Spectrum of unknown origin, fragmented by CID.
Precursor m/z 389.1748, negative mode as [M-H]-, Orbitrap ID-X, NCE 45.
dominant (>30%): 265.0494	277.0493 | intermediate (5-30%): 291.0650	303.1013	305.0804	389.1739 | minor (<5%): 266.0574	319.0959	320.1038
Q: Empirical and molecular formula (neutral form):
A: C25H26O4
Q: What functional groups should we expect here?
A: phenol; benzene ring; prenyl
Q: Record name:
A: Corylifol A
Q: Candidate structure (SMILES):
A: C(Cc1cc(-c2coc3cc(O)ccc3c2=O)ccc1O)=C(C)CCC=C(C)C
Q: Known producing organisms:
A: Cullen corylifolium
